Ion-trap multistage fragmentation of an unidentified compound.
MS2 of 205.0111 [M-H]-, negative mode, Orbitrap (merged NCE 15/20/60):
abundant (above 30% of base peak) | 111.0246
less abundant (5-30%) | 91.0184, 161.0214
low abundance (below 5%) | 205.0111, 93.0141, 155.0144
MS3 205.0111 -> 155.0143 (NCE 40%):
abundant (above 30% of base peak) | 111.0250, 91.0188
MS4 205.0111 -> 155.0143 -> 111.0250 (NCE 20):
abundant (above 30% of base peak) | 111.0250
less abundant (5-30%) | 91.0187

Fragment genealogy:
C8H4F3O3- -(CF2)-> C7H4FO3- -(CO2)-> C6H4FO-
Formula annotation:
C8H5F3O3
Record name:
2-(difluoromethoxy)-4-fluorobenzoic acid
Q: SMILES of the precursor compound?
O=C(O)c1ccc(F)cc1OC(F)F
